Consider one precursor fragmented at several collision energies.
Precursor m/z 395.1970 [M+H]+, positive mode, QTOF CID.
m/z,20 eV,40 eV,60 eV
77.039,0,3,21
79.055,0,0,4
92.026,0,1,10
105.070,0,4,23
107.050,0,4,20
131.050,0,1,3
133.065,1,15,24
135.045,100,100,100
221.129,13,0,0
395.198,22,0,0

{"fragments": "221.129 C12H17N2O2+; 135.045 C8H7O2+; 133.065 C9H9O+; 107.050 C7H7O+; 105.070 C8H9+; 92.026 C6H4O+; 77.039 C6H5+", "formula": "C23H26N2O4", "smiles": "COc1ccc(C(=O)N2CCN(C(=O)CC3CCOc4ccccc43)CC2)cc1"}
